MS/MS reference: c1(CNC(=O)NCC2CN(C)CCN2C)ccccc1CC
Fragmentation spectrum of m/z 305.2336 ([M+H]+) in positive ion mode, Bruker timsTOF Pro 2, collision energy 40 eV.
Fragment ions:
# mz | norm. int. | Ion
70.066 | 14 | C4H8N+
84.081 | 34 | C5H10N+
112.100 | 23 | C6H12N2+
113.072 | 14 | C5H9N2O+
119.086 | 16 | C9H11+
125.108 | 19 | C7H13N2+
127.124 | 48 | C7H15N2+
170.130 | 100 | C8H16N3O+
